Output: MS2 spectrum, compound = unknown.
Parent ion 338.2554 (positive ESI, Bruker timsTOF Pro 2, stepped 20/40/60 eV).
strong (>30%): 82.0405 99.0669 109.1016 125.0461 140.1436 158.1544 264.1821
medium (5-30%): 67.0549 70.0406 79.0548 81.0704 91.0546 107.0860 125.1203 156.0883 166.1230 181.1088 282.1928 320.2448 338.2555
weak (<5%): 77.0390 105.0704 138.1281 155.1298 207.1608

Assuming [M+H]+, what neutral mass results? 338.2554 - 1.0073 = 337.2481 Da.
10 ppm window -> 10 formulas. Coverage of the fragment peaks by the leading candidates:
C17H31N5O2 +1.0 ppm, 100%
C15H30F3N5 +8.3 ppm, 79%
C17H36FNO2S +9.0 ppm, 51%
Discriminating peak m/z 320.2448: C17H31N5O2 explains as C17H30N5O+; C15H30F3N5 has no candidate.
Since C17H31N5O2 explains more fragment intensity than any rival, it was chosen (+1.0 ppm, RDBE 5).
Can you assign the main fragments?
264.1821 C13H22N5O+, loss of C4H10O
158.1544 C9H20NO+, loss of C8H12N4O
140.1436 C9H18N+, loss of C8H14N4O2
125.0461 C4H5N4O+, loss of C13H27NO
99.0669 C3H7N4+, loss of C14H25NO2
Fragments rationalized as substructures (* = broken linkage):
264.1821 *n1ncnc1CNC(=O)N(C)CC1(*)CCCCCC1
158.1544 *N(C)CC1(O)CCCCCC1
140.1436 *N(C)CC1(*)CCCCCC1
125.0461 *C(=O)NCc1ncnn1*
Name: 3-[(1-tert-butyl-1H-1,2,4-triazol-5-yl)methyl]-1-[(1-hydroxycycloheptyl)methyl]-1-methylurea; Formula: C17H31N5O2; SMILES: CN(CC1(O)CCCCCC1)C(=O)NCc1ncnn1C(C)(C)C
